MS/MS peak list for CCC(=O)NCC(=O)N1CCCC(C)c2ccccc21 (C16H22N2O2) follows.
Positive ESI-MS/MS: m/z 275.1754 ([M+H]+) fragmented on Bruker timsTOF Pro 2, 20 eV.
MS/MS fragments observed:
# Ion m/z|Int.|Ion
86.061|0.031|C4H8NO+
114.056|0.069|C5H8NO2+
146.061|0.066|C9H8NO+
162.129|0.895|C11H16N+
202.124|0.024|C13H16NO+
219.150|1.000|C13H19N2O+
257.166|0.122|C16H21N2O+
275.177|0.144|C16H23N2O2+
Ion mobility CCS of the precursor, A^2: 164.2
